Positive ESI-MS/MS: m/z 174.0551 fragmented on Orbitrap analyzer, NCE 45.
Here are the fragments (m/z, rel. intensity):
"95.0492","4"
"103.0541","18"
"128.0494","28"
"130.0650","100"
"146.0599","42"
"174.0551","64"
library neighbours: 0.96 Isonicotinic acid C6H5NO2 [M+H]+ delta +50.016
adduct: [M+H]+
candidate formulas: C10H7NO2 (+0.8 ppm), C5H10F3NS (-4.5 ppm)
formula: C10H7NO2
fragments: 146.0599 C9H8NO+; 130.0650 C9H8N+; 128.0494 C9H6N+
rdbe: 8
name: Quinoline-5-carboxylic acid
smiles: O=C(O)c1cccc2ncccc12
